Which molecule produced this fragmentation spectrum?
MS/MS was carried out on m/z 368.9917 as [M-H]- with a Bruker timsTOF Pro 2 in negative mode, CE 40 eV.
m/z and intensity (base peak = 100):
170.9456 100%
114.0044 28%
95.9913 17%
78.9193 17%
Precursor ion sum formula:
C14H14BrN2O3S-
m/z 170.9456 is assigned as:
C6H4BrO-
Which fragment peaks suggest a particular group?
78.9193 = bromide
Q: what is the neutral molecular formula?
C14H15BrN2O3S
Give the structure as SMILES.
c1(Br)ccc(OC(C)C(=O)NCc2nc(CO)cs2)cc1
